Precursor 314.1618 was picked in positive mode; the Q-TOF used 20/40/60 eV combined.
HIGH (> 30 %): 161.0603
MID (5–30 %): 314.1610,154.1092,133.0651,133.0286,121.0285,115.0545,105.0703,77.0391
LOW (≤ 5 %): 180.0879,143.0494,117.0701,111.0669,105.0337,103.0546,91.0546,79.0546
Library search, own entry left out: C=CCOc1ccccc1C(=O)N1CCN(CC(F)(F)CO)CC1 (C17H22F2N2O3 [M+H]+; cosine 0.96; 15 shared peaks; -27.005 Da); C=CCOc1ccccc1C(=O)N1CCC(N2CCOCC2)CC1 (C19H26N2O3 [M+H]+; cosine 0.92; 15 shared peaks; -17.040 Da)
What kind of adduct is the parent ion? [M+H]+
What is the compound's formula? C16H19N5O2
Which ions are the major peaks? 161.0603 C10H9O2+, 133.0286 C8H5O2+, 105.0703 C8H9+
SMILES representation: C=CCOc1ccccc1C(=O)N1CCN(c2nc[nH]n2)CC1
